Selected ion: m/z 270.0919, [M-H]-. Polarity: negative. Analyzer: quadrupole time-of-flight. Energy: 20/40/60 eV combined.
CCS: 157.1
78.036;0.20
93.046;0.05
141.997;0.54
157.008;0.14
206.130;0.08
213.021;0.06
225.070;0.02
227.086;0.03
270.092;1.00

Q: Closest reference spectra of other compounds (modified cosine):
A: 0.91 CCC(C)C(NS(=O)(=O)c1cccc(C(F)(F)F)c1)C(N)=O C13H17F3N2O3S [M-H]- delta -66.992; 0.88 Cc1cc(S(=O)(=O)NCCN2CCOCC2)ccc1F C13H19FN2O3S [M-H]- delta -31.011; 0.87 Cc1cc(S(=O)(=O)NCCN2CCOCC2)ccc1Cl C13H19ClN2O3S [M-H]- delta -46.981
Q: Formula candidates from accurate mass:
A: C11H17N3O3S (+0.4 ppm), C14H13F4N (+2.8 ppm), C11H15ClFN5 (-3.0 ppm), C10H22ClNO3S (-6.3 ppm), C8H19Cl2N5O (+9.3 ppm); 29 CHNOPSFCl formulas within 10 ppm
Q: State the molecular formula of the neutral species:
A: C11H17N3O3S
Q: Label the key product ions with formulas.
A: 213.021 C7H7N3O3S-; 157.008 C5H5N2O2S-; 141.997 C5H4NO2S-; 93.046 C5H5N2-; 78.036 C5H4N-
Q: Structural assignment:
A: CCC(C)C(NS(=O)(=O)c1cccnc1)C(N)=O
Q: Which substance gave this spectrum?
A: 3-methyl-2-(pyridine-3-sulfonamido)pentanamide
